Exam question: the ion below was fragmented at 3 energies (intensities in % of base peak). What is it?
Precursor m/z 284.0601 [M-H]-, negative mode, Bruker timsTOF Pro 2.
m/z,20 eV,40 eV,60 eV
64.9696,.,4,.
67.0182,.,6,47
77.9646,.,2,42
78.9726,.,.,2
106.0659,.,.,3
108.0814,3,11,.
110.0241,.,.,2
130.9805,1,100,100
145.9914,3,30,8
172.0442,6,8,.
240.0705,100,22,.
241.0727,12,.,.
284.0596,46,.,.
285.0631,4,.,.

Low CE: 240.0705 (C11H14NO3S-) most intense. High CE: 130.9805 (C4H3O3S-) most intense.
{"formula": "C12H15NO5S", "smiles": "O=C(O)C12CCCC1CN(S(=O)(=O)c1ccoc1)C2"}
